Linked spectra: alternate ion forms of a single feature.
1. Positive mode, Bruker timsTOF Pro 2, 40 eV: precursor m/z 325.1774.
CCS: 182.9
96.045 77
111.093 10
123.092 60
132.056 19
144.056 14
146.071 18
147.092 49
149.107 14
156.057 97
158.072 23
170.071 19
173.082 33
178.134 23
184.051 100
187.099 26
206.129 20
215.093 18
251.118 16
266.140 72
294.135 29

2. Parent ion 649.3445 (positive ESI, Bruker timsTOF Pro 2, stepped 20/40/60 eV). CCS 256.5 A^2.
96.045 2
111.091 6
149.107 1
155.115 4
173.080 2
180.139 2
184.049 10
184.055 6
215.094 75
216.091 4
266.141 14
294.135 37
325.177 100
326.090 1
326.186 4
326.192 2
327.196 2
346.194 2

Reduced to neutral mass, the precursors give 324.1701 from 325.1774 as [M+H]+, 324.1686 from 649.3445 as [2M+H]+.
1. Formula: C17H20N6O
2. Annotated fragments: from the [2M+H]+ precursor, 325.177 C17H21N6O+, 294.135 C16H16N5O+, 266.141 C15H16N5+, 215.094 C11H11N4O+, 184.049 C10H6N3O+
3. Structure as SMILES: N1(C)C(=O)CC(Nc2ccc(C#N)cn2)C1c1c(C)nn(C)c1C
4. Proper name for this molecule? 6-{[(2S,3R)-1-methyl-5-oxo-2-(1,3,5-trimethyl-1H-pyrazol-4-yl)pyrrolidin-3-yl]amino}pyridine-3-carbonitrile
